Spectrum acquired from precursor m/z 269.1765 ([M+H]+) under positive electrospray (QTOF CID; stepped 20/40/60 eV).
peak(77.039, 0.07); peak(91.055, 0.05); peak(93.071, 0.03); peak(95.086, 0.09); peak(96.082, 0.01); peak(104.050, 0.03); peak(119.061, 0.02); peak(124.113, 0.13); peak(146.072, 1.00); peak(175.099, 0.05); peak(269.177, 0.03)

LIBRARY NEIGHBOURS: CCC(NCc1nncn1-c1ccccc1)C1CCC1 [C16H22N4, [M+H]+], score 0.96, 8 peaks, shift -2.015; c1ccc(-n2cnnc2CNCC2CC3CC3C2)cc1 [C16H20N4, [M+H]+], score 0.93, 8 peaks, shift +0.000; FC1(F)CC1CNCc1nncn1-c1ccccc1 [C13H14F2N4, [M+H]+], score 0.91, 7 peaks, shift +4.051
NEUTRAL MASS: 268.1688
CANDIDATE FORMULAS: C16H20N4 (+1.6 ppm), C13H21FN4O (-2.7 ppm), C10H22F2N4O2 (-6.9 ppm), C12H26ClFN2O (-9.5 ppm), C10H25ClN4O2 (+9.8 ppm); 11 CHNOPSFCl formulas within 10 ppm
FORMULA: C16H20N4
FRAGMENTS: 175.099 C9H11N4+; 146.072 C8H8N3+; 124.113 C8H14N+; 95.086 C7H11+; 91.055 C7H7+; 77.039 C6H5+
SMILES: c1ccc(-n2cnnc2CNC2CCC23CCC3)cc1
